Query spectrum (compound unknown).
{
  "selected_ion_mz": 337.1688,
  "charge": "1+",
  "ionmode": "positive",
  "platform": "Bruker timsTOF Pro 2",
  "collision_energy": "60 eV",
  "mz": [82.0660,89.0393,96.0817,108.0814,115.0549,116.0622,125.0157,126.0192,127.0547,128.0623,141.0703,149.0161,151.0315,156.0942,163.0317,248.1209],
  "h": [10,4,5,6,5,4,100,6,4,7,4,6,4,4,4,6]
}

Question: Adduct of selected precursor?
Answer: [M+H]+
Question: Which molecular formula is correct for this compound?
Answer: C18H25ClN2O2
Question: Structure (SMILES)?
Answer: COCC(=O)NC(c1ccc(Cl)cc1)C1CC2CCC(C1)N2C
Question: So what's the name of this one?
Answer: N-[(4-chlorophenyl)({8-methyl-8-azabicyclo[3.2.1]octan-3-yl})methyl]-2-methoxyacetamide
